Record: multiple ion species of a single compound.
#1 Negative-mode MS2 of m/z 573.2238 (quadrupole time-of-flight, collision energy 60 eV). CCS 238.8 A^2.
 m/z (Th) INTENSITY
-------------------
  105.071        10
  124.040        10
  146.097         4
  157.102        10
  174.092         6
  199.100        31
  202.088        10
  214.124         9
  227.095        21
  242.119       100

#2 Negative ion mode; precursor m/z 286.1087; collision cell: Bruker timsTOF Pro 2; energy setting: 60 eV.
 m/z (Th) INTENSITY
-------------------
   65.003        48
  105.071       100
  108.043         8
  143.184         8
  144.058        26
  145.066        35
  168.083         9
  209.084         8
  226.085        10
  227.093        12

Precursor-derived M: 287.1155 from 573.2238 as [2M-H]-, 287.1160 from 286.1087 as [M-H]-.
1. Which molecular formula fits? C16H17NO4
2. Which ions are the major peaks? from the [2M-H]- precursor, 242.119 C15H16NO2-; 214.124 C14H16NO-; 174.092 C11H12NO-; 124.040 C6H6NO2-; 105.071 C8H9-
3. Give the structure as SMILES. Cc1ccc(C)c(CN(C)C(=O)c2cc(C(=O)O)co2)c1
